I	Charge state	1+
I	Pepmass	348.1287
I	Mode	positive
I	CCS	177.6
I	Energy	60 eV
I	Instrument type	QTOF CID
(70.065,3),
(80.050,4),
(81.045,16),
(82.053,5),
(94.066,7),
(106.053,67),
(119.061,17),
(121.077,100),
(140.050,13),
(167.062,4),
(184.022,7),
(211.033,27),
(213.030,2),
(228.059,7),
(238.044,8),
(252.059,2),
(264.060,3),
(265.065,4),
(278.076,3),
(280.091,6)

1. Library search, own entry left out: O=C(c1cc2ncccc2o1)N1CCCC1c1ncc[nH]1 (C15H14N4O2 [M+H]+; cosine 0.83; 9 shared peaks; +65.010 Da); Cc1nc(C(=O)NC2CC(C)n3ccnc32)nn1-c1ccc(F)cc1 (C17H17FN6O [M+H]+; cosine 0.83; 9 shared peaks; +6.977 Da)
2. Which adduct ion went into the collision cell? [M+H]+
3. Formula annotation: C19H17N5S
4. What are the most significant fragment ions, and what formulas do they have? 211.033 C12H7N2S+; 121.077 C7H9N2+; 106.053 C6H6N2+
5. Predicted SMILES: c1ccc(-c2csc3ncnc(N4CCCC4c4ncc[nH]4)c23)cc1
